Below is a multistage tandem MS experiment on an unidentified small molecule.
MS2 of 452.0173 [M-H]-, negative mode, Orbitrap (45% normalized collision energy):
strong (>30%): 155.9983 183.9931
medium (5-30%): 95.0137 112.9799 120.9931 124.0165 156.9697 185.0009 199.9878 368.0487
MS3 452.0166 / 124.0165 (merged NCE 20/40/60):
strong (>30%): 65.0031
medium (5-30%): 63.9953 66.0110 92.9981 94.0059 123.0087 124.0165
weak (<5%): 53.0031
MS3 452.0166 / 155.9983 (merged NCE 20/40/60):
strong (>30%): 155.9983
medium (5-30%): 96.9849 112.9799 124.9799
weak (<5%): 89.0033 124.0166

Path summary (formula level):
C20H13ClF2NO5S-, minus C13H8F2NO3S gives C7H5ClO2-
{"formula": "C20H14ClF2NO5S", "smiles": "COC(=O)c1cc(Cl)c(O)c(S(=O)(=O)Nc2cc(-c3ccccc3)c(F)cc2F)c1"}
